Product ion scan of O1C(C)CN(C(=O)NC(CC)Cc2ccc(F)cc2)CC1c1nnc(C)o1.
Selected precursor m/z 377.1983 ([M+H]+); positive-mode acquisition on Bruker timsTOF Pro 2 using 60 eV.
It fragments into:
[70.066|9.7, 72.082|19.9, 82.066|5.5, 83.027|21.6, 84.057|4.1, 85.041|24.9, 86.061|7.8, 97.041|4.2, 98.061|5.8, 99.056|5.0, 100.076|42.4, 109.045|100.0, 111.056|3.2, 112.051|25.8, 115.051|5.0, 142.098|7.1, 153.090|3.0, 154.097|3.5, 155.082|5.3, 182.093|5.5]
Ion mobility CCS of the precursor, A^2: 186.6
